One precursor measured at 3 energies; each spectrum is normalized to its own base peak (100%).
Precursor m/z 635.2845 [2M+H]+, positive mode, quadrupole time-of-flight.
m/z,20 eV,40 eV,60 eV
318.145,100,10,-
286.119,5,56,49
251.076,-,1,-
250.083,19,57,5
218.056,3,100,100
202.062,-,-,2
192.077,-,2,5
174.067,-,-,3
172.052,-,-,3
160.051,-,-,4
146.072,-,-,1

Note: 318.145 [C16H20N3O4+] is the top peak at low CE, replaced by 218.056 [C10H8N3O3+] once the energy is high.
{"fragments": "318.145 C16H20N3O4+, 286.119 C15H16N3O3+, 250.083 C11H12N3O4+, 218.056 C10H8N3O3+", "formula": "C16H19N3O4", "smiles": "COC(=O)c1n[nH]c2ccc(NC(=O)COC3CCCC3)cc12", "name": "methyl 5-[2-(cyclopentyloxy)acetamido]-1H-indazole-3-carboxylate"}
